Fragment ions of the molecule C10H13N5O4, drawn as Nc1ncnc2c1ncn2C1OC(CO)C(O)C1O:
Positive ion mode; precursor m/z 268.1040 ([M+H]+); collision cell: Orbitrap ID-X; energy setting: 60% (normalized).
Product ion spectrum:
mz 136.0613; i 100; annotation C5H6N5+
mz 119.0349; i 6; annotation C5H3N4+
mz 137.0454; i 6
mz 94.0396; i 3
